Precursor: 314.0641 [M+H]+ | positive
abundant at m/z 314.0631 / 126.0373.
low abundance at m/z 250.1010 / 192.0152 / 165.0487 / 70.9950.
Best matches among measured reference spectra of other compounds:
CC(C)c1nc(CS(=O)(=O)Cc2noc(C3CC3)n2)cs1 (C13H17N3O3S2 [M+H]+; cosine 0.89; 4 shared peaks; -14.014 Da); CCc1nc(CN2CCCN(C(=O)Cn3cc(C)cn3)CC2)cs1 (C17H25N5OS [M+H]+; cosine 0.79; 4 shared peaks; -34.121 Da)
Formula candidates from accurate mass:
C12H12F5NOS (+2.7 ppm), C12H15N3O3S2 (+4.3 ppm), C14H11ClF3N3 (-8.1 ppm), C7H15F3NO7P (+9.6 ppm); 69 CHNOPSFCl formulas within 10 ppm
Composition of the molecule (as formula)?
C12H15N3O3S2
Rings/DBs:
7
Enter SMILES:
CCc1nc(CS(=O)(=O)Cc2noc(C3CC3)n2)cs1
Instrument:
Bruker timsTOF Pro 2
Energy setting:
20 eV
